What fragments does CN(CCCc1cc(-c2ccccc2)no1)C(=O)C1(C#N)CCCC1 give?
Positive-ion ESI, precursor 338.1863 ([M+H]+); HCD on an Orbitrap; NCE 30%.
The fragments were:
105.0336	45
130.0653	417
158.0966	332
186.0916	999
193.1339	21
338.1868	49
